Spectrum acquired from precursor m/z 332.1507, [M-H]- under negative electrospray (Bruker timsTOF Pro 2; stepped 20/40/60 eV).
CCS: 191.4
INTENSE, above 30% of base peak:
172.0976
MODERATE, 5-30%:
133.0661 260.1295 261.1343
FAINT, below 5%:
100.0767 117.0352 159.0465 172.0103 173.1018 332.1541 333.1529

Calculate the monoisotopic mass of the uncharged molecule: 333.1576. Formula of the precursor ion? C18H22NO5-. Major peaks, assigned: 260.1295 C15H18NO3-; 172.0976 C8H14NO3-; 159.0465 C10H7O2-; 133.0661 C9H9O-. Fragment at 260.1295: C15H18NO3-. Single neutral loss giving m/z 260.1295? C3H4O2. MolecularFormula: C18H23NO5. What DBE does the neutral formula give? 8. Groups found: carboxylic acid; amide; benzene ring. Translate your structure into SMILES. O=C(O)CCN(C(=O)C1CCOc2ccccc21)C1CCOCC1. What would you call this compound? 3-[1-(3,4-dihydro-2H-1-benzopyran-4-yl)-N-(oxan-4-yl)formamido]propanoic acid.
